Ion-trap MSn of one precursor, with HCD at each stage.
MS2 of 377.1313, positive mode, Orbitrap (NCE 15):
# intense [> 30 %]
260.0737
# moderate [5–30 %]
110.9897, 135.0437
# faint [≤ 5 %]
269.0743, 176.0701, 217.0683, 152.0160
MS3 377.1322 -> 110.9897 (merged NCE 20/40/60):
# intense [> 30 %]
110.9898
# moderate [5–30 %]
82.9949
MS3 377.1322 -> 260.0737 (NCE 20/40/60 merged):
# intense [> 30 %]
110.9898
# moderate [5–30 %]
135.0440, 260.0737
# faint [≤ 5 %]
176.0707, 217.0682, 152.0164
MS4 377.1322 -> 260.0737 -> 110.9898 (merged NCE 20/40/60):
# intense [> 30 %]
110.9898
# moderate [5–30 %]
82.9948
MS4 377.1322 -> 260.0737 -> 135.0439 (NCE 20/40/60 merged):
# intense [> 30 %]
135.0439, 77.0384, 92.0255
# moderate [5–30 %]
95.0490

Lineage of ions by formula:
C22H21N2O2S+ -(C17H18N2O)-> C5H3OS+
C22H21N2O2S+ -(C8H7N)-> C14H14NO2S+ -(C9H11NO)-> C5H3OS+
ADDUCT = [M+H]+
FORMULA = C22H20N2O2S
NAME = N-[2-(1H-indol-3-yl)-2-(4-methoxyphenyl)ethyl]thiophene-2-carboxamide
SMILES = COc1ccc(C(CNC(=O)c2cccs2)c2c[nH]c3ccccc23)cc1
